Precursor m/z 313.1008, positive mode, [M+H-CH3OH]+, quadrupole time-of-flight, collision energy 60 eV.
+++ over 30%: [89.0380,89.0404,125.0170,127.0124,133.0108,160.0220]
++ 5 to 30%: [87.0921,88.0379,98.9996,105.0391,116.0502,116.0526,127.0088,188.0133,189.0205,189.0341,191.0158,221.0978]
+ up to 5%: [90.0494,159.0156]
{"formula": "C18H20N2O3S", "smiles": "COC(=O)CC1CCCCN1C(=O)c1ccc(-c2cscn2)cc1", "name": "methyl 2-{1-[4-(1,3-thiazol-4-yl)benzoyl]piperidin-2-yl}acetate"}
